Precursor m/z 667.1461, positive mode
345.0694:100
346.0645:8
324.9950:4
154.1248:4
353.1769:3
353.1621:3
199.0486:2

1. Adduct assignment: [2M+Na]+
2. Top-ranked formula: C13H9F3N6O
3. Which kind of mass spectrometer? Bruker timsTOF Pro 2
4. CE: 40 eV
5. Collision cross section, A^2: 266.6
